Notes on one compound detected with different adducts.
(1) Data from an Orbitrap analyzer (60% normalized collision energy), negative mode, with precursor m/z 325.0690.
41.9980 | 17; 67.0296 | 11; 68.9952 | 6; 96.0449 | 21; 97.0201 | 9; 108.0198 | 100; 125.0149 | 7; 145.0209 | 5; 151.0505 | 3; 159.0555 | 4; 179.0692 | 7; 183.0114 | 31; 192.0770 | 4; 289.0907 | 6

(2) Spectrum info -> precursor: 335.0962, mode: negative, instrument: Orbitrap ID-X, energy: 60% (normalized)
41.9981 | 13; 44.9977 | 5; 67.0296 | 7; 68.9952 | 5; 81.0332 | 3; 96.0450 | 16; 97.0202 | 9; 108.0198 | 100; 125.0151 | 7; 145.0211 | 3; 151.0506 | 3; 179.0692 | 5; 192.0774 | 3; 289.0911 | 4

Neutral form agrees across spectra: 290.0996 from 325.0690 as [M+Cl]-, 290.0980 from 335.0962 as [M+HCOO]-.
{"formula": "C11H13F3N4O2", "fragments": "from the [M+Cl]- precursor, 289.0907 C11H12F3N4O2-, 108.0198 C4H2N3O-, 96.0449 C5H6NO-, 67.0296 C3H3N2-, 41.9980 CNO-", "smiles": "O=C1CCCC(C(=O)Nc2cnn(CC(F)(F)F)c2)N1"}
